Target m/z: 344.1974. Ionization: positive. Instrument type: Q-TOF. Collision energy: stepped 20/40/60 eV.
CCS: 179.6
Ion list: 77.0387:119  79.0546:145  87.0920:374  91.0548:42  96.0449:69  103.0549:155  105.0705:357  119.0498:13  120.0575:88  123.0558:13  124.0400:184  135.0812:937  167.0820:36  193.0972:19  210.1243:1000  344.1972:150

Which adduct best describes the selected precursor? [M+H]+
Molecular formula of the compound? C19H25N3O3
Tentative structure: C(C)(c1cccc(OC)c1)N1CCN(C(=O)Cc2cc(C)on2)CC1
Any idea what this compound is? 1-{4-[1-(3-methoxyphenyl)ethyl]piperazin-1-yl}-2-(5-methyl-1,2-oxazol-3-yl)ethan-1-one
